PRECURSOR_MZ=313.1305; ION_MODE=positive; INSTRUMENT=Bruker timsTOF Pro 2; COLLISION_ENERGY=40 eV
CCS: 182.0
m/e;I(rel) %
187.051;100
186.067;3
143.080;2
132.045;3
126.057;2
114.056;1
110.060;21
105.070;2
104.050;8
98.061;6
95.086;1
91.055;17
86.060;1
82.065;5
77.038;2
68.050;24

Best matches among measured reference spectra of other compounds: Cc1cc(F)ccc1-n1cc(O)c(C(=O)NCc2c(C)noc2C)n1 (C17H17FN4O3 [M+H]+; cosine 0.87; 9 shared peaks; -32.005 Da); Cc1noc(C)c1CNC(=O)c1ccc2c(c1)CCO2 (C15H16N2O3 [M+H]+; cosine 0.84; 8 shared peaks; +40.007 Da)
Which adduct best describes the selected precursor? [M+H]+
Top-ranked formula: C16H16N4O3
Can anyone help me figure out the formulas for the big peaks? 187.051 C10H7N2O2+; 110.060 C6H8NO+; 68.050 C4H6N+
m/z 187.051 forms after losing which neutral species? C6H10N2O
Any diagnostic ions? 77.038 = phenyl
Annotation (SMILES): Cc1noc(C)c1CNC(=O)c1nn(-c2ccccc2)cc1O
